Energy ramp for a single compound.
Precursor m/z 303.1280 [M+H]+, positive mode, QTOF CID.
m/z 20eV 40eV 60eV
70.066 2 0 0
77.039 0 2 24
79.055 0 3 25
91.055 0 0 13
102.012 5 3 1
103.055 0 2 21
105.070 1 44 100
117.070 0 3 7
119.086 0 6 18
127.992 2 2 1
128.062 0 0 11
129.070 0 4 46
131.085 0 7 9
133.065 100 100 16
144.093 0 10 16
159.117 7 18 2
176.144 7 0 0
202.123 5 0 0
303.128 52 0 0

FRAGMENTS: 159.117 C12H15+; 144.093 C11H12+; 129.070 C10H9+; 128.062 C10H8+; 119.086 C9H11+; 105.070 C8H9+; 103.055 C8H7+; 91.055 C7H7+
FORMULA: C15H18N4OS
SMILES: c1(C)ccc(C)c(C2CCCN2C(=O)Nc2cnns2)c1
